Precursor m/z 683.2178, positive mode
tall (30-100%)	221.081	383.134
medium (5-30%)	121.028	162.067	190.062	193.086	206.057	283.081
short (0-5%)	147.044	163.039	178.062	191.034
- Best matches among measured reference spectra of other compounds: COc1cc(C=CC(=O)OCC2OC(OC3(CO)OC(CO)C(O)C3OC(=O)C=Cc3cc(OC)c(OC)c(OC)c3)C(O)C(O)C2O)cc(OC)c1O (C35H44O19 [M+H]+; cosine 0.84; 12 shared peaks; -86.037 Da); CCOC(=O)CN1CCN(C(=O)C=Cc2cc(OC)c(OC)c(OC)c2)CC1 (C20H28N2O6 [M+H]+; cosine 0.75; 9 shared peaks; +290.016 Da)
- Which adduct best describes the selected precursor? [M+H]+
- What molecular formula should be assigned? C31H38O17
- Assign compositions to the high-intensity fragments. 383.134 C18H23O9+, 283.081 C13H15O7+, 221.081 C12H13O4+, 206.057 C11H10O4+, 193.086 C11H13O3+, 190.062 C11H10O3+, 162.067 C10H10O2+, 121.028 C7H5O2+
- Are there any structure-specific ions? 163.039 = caffeoyl acylium; 147.044 = coumaroyl acylium
- How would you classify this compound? Cinnamic acids and derivatives / Hydroxycinnamic acids and derivatives
- Putative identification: Tenuifoliside A
- Structure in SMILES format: COc1cc(C=CC(=O)OC2C(O)C(CO)OC2(CO)OC2OC(COC(=O)c3ccc(O)cc3)C(O)C(O)C2O)cc(OC)c1OC
- What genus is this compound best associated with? Polygala
- MS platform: Orbitrap ID-X
- Collision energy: stepped or merged NCE 15/20/60
